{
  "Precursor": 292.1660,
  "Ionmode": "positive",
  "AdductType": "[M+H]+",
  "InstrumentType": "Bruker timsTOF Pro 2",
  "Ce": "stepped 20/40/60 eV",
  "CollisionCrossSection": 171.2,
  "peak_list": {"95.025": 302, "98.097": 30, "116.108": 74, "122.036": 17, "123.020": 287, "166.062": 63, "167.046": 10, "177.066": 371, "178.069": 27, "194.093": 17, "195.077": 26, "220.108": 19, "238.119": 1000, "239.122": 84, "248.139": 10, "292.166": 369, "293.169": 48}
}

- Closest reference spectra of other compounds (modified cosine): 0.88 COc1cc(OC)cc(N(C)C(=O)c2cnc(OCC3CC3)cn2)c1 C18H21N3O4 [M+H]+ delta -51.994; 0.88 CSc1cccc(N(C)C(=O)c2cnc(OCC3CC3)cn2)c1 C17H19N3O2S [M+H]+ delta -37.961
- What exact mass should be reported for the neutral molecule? 291.1583
- Formula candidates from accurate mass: C8H21N9OS (-0.9 ppm), C15H21N3O3 (+1.5 ppm), C12H22FN3O4 (-2.4 ppm), C15H21F4N (-7.9 ppm); 14 CHNOPSFCl formulas within 10 ppm
- From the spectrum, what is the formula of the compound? C15H21N3O3
- Suggested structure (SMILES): CC1COCCN(C(=O)c2cnc(OCC3CC3)cn2)C1
